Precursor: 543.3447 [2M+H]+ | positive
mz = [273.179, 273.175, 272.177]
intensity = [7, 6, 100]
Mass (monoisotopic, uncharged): 271.1685. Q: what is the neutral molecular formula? C16H21N3O. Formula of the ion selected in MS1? C32H43N6O2+. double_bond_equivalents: 8. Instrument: Bruker timsTOF Pro 2. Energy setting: 20 eV. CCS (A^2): 239.5.
